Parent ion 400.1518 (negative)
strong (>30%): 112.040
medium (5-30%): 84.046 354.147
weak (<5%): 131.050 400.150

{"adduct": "[M+HCOO]-", "neutral_mass": "355.1532", "formula": "C19H21N3O4", "fragments": "354.147 C19H20N3O4-, 112.040 C5H6NO2-, 84.046 C4H6NO-", "neutral_losses": "CH2O2 (formic acid from the adduct) to 354.147", "rdbe": "11", "smiles": "CNC(=O)C1CC(=O)N(C2CN(C(=O)c3cc4cc(C)ccc4o3)C2)C1", "name": "N-methyl-1-[1-(5-methyl-1-benzofuran-2-carbonyl)azetidin-3-yl]-5-oxopyrrolidine-3-carboxamide", "instrument": "Bruker timsTOF Pro 2", "collision_energy": "20/40/60 eV combined", "ccs": "201.1"}
